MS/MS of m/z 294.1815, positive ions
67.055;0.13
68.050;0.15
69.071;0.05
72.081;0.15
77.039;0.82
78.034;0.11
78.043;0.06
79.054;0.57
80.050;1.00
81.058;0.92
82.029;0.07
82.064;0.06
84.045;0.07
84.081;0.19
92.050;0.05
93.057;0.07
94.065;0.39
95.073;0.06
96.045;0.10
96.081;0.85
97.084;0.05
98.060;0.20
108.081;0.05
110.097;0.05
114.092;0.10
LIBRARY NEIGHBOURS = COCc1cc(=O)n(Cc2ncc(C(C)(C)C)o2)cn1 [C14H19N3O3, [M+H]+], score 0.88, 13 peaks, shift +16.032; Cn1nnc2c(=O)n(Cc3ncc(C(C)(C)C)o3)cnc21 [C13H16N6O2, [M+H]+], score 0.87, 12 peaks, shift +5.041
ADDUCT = [M+H]+
NEUTRAL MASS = 293.1739
CANDIDATE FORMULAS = C15H23N3O3 (+1.0 ppm), C10H24ClN7O (+3.9 ppm), C13H28NO4P (-4.7 ppm), C8H20FN9O2 (+6.2 ppm), C13H22F3N3O (+9.3 ppm); 13 CHNOPSFCl formulas within 10 ppm
FORMULA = C15H23N3O3
FRAGMENTS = 98.060 C5H8NO+; 96.081 C6H10N+; 94.065 C6H8N+; 84.081 C5H10N+; 81.058 C5H7N+; 80.050 C5H6N+; 79.054 C6H7+; 77.039 C6H5+
SMILES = C=CC1OCCC1NC(=O)NCC1CC(=O)N(C2CC2)C1
INSTRUMENT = Bruker timsTOF Pro 2
COLLISION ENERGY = 60 eV
CCS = 163.8
